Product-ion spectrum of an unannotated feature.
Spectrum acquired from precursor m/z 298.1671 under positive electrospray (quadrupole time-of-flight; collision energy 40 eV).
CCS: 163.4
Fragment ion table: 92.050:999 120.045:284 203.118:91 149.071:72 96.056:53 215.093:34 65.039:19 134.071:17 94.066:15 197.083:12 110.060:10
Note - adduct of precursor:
[M+H]+
Candidate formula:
C16H19N5O
Resolved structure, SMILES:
Cc1cccc(C(=O)N2CCC(Nc3cccnn3)CC2)n1
Can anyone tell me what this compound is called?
N-[1-(6-methylpyridine-2-carbonyl)piperidin-4-yl]pyridazin-3-amine
